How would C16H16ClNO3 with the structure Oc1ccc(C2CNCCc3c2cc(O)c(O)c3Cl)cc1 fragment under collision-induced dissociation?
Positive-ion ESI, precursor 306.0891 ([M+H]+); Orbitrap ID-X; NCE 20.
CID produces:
107.0491	29
136.0757	10
157.0051	5
171.0207	8
195.0207	13
212.0473	19
289.0626	26
306.0889	100
